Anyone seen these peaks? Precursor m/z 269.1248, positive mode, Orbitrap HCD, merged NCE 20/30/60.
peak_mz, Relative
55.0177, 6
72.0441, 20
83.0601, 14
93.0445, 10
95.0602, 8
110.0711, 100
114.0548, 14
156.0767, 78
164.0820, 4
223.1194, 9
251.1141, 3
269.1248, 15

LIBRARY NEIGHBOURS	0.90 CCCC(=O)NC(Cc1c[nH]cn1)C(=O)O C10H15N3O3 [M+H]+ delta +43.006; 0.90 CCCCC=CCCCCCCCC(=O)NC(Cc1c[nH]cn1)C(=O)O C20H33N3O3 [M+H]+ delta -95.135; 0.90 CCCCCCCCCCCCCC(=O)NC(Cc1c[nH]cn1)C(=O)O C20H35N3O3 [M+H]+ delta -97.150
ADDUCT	[M+H]+
NEUTRAL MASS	268.1172
CANDIDATE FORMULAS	C11H16N4O4 (+1.4 ppm), C9H18F2N4OS (+2.2 ppm), C11H24O3S2 (+3.1 ppm), C12H12N8 (-3.6 ppm), C14H15F3N2 (-4.5 ppm); 8 CHNOPSFCl formulas within 5 ppm
FORMULA	C11H16N4O4
FRAGMENTS	156.0767 C6H10N3O2+, 114.0548 C5H8NO2+, 110.0711 C5H8N3+, 83.0601 C4H7N2+, 72.0441 C3H6NO+
CLASS	Hybrid peptides
GROUPS	carboxylic acid, amide, imidazole
SMILES	CC(=O)NCCC(=O)NC(Cc1cnc[nH]1)C(=O)O
NAME	Acetylcarnosine
